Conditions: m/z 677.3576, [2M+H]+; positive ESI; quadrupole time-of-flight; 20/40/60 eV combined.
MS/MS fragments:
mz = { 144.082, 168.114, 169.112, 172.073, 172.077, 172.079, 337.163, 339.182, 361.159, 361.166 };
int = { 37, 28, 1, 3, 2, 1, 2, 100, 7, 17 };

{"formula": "C19H22N4O2", "smiles": "n1c(C2CCCN(C(=O)Cc3cn(C)c4ccccc34)C2)noc1C"}
